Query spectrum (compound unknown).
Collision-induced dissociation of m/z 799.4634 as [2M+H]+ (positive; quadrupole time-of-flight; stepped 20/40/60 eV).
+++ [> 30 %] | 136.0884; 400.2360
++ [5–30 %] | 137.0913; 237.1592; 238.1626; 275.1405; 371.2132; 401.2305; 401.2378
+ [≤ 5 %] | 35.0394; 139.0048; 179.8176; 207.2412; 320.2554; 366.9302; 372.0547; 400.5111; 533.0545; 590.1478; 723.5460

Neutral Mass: 399.2270
Precursor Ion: C42H59N10O6+
Fragments: 400.2360 C21H30N5O3+, 275.1405 C15H19N2O3+, 237.1592 C13H21N2O2+, 136.0884 C7H10N3+
Formula: C21H29N5O3
Rdbe: 10
Groups: amide, methoxy, secondary amine, aniline nitrogen, benzene ring, piperidine, pyrazole
Smiles: C1CN(C(=O)C2NCCc3c2cnn3C)CCC1Nc1cc(OC)cc(OC)c1
